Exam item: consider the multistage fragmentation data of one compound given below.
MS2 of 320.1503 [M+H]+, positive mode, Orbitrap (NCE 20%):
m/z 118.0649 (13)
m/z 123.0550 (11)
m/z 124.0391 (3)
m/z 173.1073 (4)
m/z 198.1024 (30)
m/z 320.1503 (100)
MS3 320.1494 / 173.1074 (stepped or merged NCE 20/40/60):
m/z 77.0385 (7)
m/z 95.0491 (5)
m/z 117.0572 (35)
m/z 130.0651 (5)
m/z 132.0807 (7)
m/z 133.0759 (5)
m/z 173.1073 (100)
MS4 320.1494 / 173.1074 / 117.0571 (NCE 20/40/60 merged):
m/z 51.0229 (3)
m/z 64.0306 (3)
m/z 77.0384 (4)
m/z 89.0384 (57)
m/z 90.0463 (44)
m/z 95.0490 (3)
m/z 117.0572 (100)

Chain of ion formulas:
C18H18N5O+, minus C7H5N3O gives C11H13N2+
Top-ranked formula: C18H17N5O
In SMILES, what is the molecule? Cc1nn(-c2ccccc2)c(C)c1C=NNC(=O)c1ccccn1
